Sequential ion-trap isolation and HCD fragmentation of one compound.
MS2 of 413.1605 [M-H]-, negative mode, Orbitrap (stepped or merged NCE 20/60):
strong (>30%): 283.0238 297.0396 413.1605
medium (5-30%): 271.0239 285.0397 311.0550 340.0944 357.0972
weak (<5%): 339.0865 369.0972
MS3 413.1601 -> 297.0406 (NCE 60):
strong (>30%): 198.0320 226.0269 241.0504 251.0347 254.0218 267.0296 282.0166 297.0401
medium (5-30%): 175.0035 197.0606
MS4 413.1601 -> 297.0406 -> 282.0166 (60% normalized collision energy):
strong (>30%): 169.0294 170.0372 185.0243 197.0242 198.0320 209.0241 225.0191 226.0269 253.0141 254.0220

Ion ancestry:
C23H25O7- -(C7H16O)-> C16H9O6- -(CH3)-> C15H6O6-
1. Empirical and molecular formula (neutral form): C23H26O7
2. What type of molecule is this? Organoheterocyclic compounds / Benzopyrans
3. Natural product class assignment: Shikimates and Phenylpropanoids / Xanthones
4. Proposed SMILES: CC(C)=CCc1c(O)cc2oc3cc(O)c(O)c(CCC(C)(C)O)c3c(=O)c2c1O
5. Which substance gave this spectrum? Garcinone C
